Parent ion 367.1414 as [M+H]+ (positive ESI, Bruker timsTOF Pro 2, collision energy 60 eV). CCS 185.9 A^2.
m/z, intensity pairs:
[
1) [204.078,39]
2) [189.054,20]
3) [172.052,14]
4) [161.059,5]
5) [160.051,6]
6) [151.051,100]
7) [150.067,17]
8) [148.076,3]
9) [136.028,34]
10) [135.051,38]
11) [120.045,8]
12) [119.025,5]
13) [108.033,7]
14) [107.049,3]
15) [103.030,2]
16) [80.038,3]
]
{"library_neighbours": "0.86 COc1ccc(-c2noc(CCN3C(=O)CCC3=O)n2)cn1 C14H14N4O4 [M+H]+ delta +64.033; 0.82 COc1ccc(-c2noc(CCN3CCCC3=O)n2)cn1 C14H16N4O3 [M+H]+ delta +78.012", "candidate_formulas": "C16H25ClF2N2OS (-0.8 ppm), C10H25Cl2FN6O3 (-2.2 ppm), C13H20F2N4O6 (-2.6 ppm), C19H18N4O4 (+3.6 ppm), C20H19FN4S (+7.3 ppm); 96 CHNOPSFCl formulas within 10 ppm", "formula": "C19H18N4O4", "fragments": "204.078 C10H10N3O2+, 151.051 C7H7N2O2+, 150.067 C7H8N3O+", "smiles": "COc1ccc(-c2noc(CCN3C(=O)C(C)Oc4ccccc43)n2)cn1"}
